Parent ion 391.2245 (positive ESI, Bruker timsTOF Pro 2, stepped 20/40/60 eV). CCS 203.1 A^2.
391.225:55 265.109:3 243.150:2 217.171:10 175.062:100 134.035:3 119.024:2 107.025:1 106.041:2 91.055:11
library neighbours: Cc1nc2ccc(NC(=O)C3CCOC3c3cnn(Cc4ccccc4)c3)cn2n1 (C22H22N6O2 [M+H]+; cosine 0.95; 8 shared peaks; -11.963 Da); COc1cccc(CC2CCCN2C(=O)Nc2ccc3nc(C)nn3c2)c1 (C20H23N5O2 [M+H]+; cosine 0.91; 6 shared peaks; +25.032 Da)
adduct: [M+H]+
neutral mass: 390.2168
formula: C22H26N6O
groups: tertiary amine, urea, benzene ring, pyridine, pyrrolidine
smiles: Cc1nc2ccc(NC(=O)N3CCC4(CCN(Cc5ccccc5)C4)C3)cn2n1
